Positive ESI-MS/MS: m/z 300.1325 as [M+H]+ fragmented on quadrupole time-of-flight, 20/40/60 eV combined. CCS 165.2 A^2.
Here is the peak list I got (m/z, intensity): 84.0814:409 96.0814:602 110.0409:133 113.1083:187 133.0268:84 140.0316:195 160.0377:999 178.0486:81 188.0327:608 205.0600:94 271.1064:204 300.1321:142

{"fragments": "271.1064 C13H14F3N2O+; 188.0327 C8H5F3NO+; 160.0377 C7H5F3N+; 96.0814 C6H10N+; 84.0814 C5H10N+", "formula": "C14H16F3N3O", "groups": "amide; primary amine; pyridine; trifluoromethyl", "smiles": "C1(NC(=O)Cc2cccc(C(F)(F)F)n2)CC2(C1)CC2N"}
